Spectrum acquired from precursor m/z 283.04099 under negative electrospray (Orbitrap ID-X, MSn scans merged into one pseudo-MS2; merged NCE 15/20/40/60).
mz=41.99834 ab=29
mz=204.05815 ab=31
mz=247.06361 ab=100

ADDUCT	[M+Cl]-
FORMULA	C13H13ClN2O
FRAGMENTS	247.06361 C13H12ClN2O-, 204.05815 C12H11ClN-, 41.99834 CNO-
CLASS	Indoles and derivatives / Carbazoles
GROUPS	amide; benzene ring; indole; aryl chloride
SMILES	NC(=O)C1CCCc2c1[nH]c1ccc(Cl)cc21
